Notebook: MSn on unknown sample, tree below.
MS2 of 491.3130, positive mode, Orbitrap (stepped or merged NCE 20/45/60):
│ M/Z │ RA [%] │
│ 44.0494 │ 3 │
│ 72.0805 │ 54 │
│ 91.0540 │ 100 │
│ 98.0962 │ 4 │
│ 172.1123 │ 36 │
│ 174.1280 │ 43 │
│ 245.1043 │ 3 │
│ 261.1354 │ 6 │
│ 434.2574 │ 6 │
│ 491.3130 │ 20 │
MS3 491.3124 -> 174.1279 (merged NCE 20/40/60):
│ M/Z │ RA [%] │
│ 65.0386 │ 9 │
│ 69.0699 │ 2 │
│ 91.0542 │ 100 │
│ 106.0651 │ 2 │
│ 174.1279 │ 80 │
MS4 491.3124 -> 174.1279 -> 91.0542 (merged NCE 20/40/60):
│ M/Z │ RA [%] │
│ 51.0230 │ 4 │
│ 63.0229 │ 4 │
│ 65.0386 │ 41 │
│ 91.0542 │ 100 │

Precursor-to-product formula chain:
C28H39N6O2+ -(C16H23N5O2)-> C12H16N+ -(C5H9N)-> C7H7+
Precursor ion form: [M+H]+
Formula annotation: C28H38N6O2
Which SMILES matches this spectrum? COc1cc2nc(N3CCCN(C)CC3)nc(NC3CCN(Cc4ccccc4)CC3)c2cc1OC
